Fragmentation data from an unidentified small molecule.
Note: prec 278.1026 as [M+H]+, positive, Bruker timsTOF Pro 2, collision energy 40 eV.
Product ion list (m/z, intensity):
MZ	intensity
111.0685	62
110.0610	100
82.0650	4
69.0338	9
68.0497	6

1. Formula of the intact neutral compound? C14H15NO5
2. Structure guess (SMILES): COc1cc(C(=O)O)ccc1OCc1nc(C)c(C)o1
